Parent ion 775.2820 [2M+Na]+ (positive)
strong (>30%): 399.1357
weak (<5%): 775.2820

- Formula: C19H24N2O4S
- Double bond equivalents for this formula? 9
- Which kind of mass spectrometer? Bruker timsTOF Pro 2
- CE: stepped 20/40/60 eV
- CCS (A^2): 257.1
